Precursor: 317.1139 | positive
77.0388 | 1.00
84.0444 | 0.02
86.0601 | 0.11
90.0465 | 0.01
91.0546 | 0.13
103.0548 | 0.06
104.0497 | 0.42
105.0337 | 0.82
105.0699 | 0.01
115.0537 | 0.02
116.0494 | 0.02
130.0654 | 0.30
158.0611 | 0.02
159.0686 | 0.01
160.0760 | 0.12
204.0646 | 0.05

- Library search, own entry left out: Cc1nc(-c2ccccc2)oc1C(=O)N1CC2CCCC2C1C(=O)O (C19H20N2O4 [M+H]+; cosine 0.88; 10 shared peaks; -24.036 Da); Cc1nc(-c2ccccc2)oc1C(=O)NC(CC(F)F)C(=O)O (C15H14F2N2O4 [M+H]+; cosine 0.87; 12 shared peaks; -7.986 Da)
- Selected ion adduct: [M+H]+
- Possible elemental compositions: C16H16N2O5 (+2.2 ppm), C14H21O6P (-3.0 ppm), C11H14F2N6O3 (-9.2 ppm), C19H18F2S (-9.8 ppm), C14H15F3N2O3 (+10.0 ppm); 59 CHNOPSFCl formulas within 10 ppm
- Neutral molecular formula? C16H16N2O5
- Peak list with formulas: 160.0760 C10H10NO+, 130.0654 C9H8N+, 86.0601 C4H8NO+, 77.0388 C6H5+
- Diagnostic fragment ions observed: 77.0388 = phenyl
- Proposed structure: Cc1nc(-c2ccccc2)oc1C(=O)N1CCOCC1C(=O)O
- Which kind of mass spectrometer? Bruker timsTOF Pro 2
- Energy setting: 60 eV
- Collision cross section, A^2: 175.2
